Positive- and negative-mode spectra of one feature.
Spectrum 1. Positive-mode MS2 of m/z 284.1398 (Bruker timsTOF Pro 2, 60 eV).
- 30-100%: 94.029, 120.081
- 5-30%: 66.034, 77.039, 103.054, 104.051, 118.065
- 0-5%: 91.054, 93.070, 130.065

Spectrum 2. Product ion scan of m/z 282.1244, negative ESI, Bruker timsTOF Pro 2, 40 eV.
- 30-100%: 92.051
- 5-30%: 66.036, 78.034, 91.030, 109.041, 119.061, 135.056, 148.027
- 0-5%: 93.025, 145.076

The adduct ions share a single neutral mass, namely 283.1325 from 284.1398 as [M+H]+, 283.1317 from 282.1244 as [M-H]-.
Q: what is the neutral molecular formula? C16H17N3O2
Peak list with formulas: from the [M+H]+ precursor, 120.081 C8H10N+, 118.065 C8H8N+, 94.029 C5H4NO+, 77.039 C6H5+, 66.034 C4H4N+
Please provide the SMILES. c1ccccc1N1C(=O)C(NC(=O)c2ccc[nH]2)CC1C
Best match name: N-(5-methyl-2-oxo-1-phenylpyrrolidin-3-yl)-1H-pyrrole-2-carboxamide
